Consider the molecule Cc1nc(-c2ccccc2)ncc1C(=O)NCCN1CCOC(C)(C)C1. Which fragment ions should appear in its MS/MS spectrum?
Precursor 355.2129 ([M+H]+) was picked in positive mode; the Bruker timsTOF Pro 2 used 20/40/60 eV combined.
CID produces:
104.050|2 116.107|7 117.058|2
142.065|9 169.076|18 197.071|56
240.114|100 355.214|61
